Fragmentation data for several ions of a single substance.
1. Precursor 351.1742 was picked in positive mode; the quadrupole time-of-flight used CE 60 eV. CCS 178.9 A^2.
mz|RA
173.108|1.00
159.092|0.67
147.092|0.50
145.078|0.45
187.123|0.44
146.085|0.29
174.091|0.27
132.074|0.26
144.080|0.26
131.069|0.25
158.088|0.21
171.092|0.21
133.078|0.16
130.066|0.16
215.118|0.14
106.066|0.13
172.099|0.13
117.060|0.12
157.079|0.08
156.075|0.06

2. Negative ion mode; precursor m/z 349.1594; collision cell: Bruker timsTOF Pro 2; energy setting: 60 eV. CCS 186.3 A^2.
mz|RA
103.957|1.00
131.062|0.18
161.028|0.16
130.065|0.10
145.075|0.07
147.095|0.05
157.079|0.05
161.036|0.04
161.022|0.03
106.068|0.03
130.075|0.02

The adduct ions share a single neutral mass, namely 350.1669 from 351.1742 as [M+H]+, 350.1667 from 349.1594 as [M-H]-.
1. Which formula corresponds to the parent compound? C18H26N2O3S
2. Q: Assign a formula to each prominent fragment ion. from the [M-H]- precursor, 161.028 C6H9O3S-, 130.065 C9H8N-, 103.957 C2O3S-
3. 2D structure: C1(N2CCN(C(=O)CS(=O)(=O)CC(C)C)c3cccc(C)c32)CC1
4. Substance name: 1-(4-cyclopropyl-5-methyl-1,2,3,4-tetrahydroquinoxalin-1-yl)-2-(2-methylpropanesulfonyl)ethan-1-one
